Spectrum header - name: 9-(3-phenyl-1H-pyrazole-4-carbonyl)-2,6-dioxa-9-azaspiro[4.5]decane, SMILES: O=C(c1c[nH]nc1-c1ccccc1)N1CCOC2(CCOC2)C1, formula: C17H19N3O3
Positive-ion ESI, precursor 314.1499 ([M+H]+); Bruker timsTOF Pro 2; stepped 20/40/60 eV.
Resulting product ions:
#1 314.1506 : 23
#2 171.0559 : 100
#3 144.1022 : 16
#4 144.0451 : 15
#5 126.0919 : 5
#6 116.0503 : 9
#7 115.0550 : 3
#8 83.0498 : 14
#9 77.0396 : 6
